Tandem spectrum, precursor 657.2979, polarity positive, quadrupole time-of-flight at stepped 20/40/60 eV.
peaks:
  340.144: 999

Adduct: [2M+Na]+
Neutral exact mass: 317.1540
What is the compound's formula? C17H20FN3O2
